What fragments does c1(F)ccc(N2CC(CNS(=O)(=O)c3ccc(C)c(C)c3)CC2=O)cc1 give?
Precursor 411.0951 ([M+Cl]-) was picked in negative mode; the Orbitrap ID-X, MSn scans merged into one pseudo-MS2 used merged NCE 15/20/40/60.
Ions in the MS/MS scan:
strong (>30%): 184.0434 120.0818
medium (5-30%): 375.1176 169.0328 79.9811
